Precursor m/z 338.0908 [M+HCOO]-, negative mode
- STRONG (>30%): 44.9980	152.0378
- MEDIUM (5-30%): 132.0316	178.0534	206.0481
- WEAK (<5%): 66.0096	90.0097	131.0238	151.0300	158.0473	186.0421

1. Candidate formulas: C12H12FN5O3 (+0.6 ppm), C9H16ClF4N3O (+2.7 ppm), C7H13ClFN9O (+3.5 ppm), C7H16ClN9S (-4.1 ppm), C9H19ClF3N3S (-4.9 ppm); 18 CHNOPSFCl formulas within 5 ppm
2. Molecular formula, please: C12H12FN5O3
3. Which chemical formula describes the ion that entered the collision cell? C13H13FN5O5-
4. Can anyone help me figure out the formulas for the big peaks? 178.0534 C7H5FN5-, 152.0378 C5H3FN5-, 132.0316 C5H2N5-
5. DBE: 9
6. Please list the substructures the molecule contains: alcohol, imidazole, pyrimidine, aryl fluoride, alkyne
7. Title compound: Islatravir
8. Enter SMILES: C#CC1(CO)OC(n2cnc3c(N)nc(F)nc32)CC1O
9. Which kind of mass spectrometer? Orbitrap ID-X
10. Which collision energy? NCE 60
